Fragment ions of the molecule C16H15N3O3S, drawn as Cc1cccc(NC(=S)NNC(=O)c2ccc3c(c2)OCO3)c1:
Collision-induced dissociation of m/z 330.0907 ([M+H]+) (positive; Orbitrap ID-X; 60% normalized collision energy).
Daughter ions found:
strong (>30%): 149.023 [C8H5O3+]
medium (5-30%): 59.024 [CH3N2O+] 65.038 [C5H5+] 121.028 [C7H5O2+] 123.044 [C7H7O2+] 139.039
weak (<5%): 91.054 [C7H7+] 95.049 [C6H7O+] 109.028 [C6H5O2+] 111.044 136.039 [C7H6NO2+] 150.037 [C8H8NS+] 165.042 [C8H7NO3+]
